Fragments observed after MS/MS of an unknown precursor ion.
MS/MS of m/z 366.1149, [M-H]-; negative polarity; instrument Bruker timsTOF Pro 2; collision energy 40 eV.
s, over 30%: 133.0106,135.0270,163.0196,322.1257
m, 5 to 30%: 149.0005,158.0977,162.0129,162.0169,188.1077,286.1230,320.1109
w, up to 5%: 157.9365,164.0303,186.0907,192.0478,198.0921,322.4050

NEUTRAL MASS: 367.1242
PRECURSOR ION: C21H20NO3S-
FRAGMENTS: 322.1257 C20H20NOS-, 135.0270 C8H7S-, 133.0106 C8H5S-
NEUTRAL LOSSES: CO2 (carbon dioxide) to 322.1257
FORMULA: C21H21NO3S
RDBE: 12
GROUPS: carboxylic acid; amide; thioether; benzene ring; piperidine
SMILES: O=C(C1CSc2ccccc21)N1CCC(C(=O)O)(c2ccccc2)CC1
